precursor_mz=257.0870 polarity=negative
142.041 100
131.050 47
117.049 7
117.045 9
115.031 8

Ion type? [M-H]-. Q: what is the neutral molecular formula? C13H14N4S. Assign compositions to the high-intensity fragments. 131.050 C7H5N3-, 117.045 C7H5N2-, 115.031 C7H3N2-. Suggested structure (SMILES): CCc1nc(CNc2nc3ccccc3[nH]2)cs1. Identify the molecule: N-[(2-ethyl-1,3-thiazol-4-yl)methyl]-1H-1,3-benzodiazol-2-amine. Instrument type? Bruker timsTOF Pro 2. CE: 60 eV. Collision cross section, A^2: 164.8.
